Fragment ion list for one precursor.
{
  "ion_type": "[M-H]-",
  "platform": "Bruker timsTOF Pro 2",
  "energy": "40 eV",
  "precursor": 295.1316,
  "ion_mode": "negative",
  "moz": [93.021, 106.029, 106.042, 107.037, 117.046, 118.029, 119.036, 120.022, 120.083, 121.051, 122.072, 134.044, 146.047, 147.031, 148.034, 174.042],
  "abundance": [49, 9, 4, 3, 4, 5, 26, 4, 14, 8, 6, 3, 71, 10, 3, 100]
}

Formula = C15H16N6O
Smiles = c1cn2cnnc2c(NCC(=O)Nc2ccccc2CC)n1
